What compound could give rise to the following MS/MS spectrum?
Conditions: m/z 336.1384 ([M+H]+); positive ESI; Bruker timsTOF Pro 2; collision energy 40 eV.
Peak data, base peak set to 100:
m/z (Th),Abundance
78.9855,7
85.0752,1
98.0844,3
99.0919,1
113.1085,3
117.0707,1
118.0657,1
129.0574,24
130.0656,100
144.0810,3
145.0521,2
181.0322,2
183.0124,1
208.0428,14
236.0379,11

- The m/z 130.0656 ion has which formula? C9H8N+
- What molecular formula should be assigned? C16H21N3O3S
- How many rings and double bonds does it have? 8
- Anyone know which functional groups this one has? secondary amine; tertiary amine; benzene ring; piperazine
- Propose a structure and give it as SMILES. CC1CN(Cc2coc(-c3ccc(S(C)(=O)=O)cc3)n2)CCN1
